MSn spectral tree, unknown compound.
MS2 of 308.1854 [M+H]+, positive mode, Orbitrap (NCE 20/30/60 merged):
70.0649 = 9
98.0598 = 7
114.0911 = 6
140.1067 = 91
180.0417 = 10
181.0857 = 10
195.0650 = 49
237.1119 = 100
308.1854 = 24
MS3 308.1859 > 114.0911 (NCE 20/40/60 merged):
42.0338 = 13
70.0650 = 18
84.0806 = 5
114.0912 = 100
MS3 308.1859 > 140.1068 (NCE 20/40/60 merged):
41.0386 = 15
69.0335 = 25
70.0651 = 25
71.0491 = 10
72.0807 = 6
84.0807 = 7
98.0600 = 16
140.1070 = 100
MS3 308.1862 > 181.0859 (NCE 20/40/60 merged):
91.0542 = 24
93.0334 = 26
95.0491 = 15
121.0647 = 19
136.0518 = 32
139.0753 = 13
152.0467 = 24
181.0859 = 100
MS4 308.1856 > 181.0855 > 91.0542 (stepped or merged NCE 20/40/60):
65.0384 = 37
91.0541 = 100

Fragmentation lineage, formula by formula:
C17H26NO4+ -(C11H14O3)-> C6H12NO+
C17H26NO4+ -(C9H12O3)-> C8H14NO+
C17H26NO4+ -(C7H13NO)-> C10H13O3+ -(C3H6O3)-> C7H7+
formula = C17H25NO4
class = Carbonyl compounds
smiles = c1c(OC)cc(OC)c(C(=O)CCCN2CCCC2)c1OC
name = Buflomedil
